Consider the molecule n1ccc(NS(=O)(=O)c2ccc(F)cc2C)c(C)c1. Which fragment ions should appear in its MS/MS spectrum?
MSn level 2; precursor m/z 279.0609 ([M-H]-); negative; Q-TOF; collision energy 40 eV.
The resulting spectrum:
|mass/charge|INTENSITY|
|:---|:---|
|106.054|60|
|107.062|28|
|109.047|100|
|127.002|14|
|154.997|46|
|173.008|52|
|215.098|9|
|279.061|13|
